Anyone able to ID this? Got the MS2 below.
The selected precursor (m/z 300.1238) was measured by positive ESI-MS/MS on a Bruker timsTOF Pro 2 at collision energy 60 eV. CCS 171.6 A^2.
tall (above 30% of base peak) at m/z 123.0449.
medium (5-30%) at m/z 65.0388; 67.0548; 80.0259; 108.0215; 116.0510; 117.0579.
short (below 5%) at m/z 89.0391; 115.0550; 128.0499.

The [M+H]+ assignment implies a neutral mass of 300.1238 - 1.0073 = 299.1165 Da.
Of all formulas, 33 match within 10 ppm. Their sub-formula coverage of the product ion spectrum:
C10H17N7O2S +0.3 ppm, 100%
C17H17NO4 +2.6 ppm, 100%
C11H18N5O3P +6.0 ppm, 100%
C10H14FN7O3 +7.7 ppm, 100%
C12H15F2N5O2 -9.6 ppm, 100%
Coverage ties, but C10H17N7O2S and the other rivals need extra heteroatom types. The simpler C17H17NO4 is right (+2.6 ppm; RDBE 10).
Main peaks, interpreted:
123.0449 C7H7O2+, loss of C10H11NO2
117.0579 C8H7N+, loss of C9H11O4
116.0510 C8H6N+, loss of C9H12O4
115.0550 C9H7+, loss of C8H11NO4
108.0215 C6H4O2+, loss of C11H14NO2
89.0391 C7H5+, loss of C10H13NO4
80.0259 C5H4O+, loss of C12H14NO3
67.0548 C5H7+, loss of C12H11NO4
65.0388 C5H5+, loss of C12H13NO4
Bond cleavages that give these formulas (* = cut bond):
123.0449 *C(=O)c1ccc(CC)o1
117.0579 *c1ccc2c(c1)CCN2*
116.0510 *c1ccc2c(c1)CCN2*
108.0215 *Cc1ccc(C(*)=O)o1
Verdict: methyl 1-(5-ethylfuran-2-carbonyl)-2,3-dihydro-1H-indole-5-carboxylate, formula C17H17NO4, SMILES CCc1ccc(C(=O)N2CCc3cc(C(=O)OC)ccc32)o1.
